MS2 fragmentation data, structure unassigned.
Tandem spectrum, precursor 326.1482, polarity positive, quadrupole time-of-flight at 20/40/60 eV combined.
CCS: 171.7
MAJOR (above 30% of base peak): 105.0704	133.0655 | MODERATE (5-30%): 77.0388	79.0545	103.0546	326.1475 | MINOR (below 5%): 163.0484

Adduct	[M+H]+
Formula	C16H18F3N3O
Groups	amide; benzene ring; imidazole; trifluoromethyl
Smiles	Cc1cccc(C(=O)N(C)Cc2nccn2CC(F)(F)F)c1C
